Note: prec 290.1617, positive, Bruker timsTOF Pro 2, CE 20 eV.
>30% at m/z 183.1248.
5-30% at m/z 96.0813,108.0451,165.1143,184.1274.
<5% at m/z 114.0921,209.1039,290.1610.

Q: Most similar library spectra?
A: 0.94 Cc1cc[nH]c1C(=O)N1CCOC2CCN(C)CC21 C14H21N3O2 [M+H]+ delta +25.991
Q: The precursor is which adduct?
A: [M+H]+
Q: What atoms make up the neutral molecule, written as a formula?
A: C14H19N5O2
Q: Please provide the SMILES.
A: Cc1cc[nH]c1C(=O)N1CCCC(O)(Cn2ccnn2)C1
